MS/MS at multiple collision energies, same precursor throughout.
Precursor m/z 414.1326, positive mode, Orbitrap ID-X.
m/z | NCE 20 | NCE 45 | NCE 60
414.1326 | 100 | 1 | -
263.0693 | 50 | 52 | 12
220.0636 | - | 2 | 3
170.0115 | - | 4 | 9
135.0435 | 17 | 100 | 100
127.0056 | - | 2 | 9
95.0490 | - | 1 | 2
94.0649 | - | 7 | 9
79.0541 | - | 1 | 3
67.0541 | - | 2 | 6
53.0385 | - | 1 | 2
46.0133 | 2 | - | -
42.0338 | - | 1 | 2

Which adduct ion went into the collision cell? [M+H]+
Annotate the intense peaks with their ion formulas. 263.0693 C12H12ClN4O+
From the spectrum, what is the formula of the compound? C20H20ClN5O3
Name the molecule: N-[(2H-1,3-BENZODIOXOL-5-YL)METHYL]-1-{8-CHLORO-[1,2,4]TRIAZOLO[4,3-A]PYRIDIN-3-YL}PIPERIDINE-3-CARBOXAMIDE
Connectivity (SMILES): O=C(NCc1ccc2c(c1)OCO2)C1CCCN(c2nnc3c(Cl)cccn23)C1
